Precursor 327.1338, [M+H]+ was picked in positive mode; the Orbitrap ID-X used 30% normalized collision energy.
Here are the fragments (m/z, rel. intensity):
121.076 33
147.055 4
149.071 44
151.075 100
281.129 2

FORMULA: C18H18N2O4
SMILES: COc1ccc(CC(=O)N2CC(=O)Nc3ccccc32)cc1OC
